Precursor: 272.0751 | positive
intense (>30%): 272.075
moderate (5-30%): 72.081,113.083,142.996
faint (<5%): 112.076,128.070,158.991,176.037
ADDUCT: [M+H]+
NEUTRAL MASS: 271.0678
CANDIDATE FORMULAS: C12H14FNO3S (-0.1 ppm), C10H16F3NS2 (+0.7 ppm), C9H12F3NO5 (+3.9 ppm); 12 CHNOPSFCl formulas within 5 ppm
FORMULA: C12H14FNO3S
FRAGMENTS: 142.996 C6H4FOS+; 113.083 C6H11NO+; 72.081 C4H10N+
GROUPS: amide; sulfone; benzene ring; pyrrolidine; aryl fluoride
SMILES: O=C(CS(=O)(=O)c1ccc(F)cc1)N1CCCC1
INSTRUMENT: Orbitrap ID-X
COLLISION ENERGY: NCE 20%
